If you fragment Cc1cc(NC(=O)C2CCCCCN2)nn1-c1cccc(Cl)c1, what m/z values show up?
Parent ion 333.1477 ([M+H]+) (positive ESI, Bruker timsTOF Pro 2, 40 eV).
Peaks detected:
strong (30-100%) | 208.065 [C10H11ClN3+]; 98.097 [C6H12N+]
medium (5-30%) | 218.049 [C11H9ClN3+]
weak (0-5%) | 236.060 [C11H11ClN3O+]
Ion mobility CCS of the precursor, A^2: 181.4
